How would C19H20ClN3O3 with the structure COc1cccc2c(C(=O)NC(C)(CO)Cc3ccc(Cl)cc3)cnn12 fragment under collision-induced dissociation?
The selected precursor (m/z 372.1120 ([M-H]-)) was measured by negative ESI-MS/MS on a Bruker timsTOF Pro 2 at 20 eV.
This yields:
[125.016, 0.039] C7H6Cl-|[132.032, 0.059]|[147.056, 0.869] C8H7N2O-|[190.062, 1.000] C9H8N3O2-|[246.088, 0.114] C12H12N3O3-|[372.112, 0.800] C19H19ClN3O3-
Collision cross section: 190.9
